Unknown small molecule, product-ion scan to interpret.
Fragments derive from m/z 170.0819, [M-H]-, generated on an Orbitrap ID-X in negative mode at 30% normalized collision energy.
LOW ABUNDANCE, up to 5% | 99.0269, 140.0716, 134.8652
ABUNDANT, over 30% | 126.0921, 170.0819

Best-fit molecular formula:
C8H13NO3
Detected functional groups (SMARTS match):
carboxylic acid, lactam
Give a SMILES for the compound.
O=C1CCC(C)(C(=O)O)CN1C
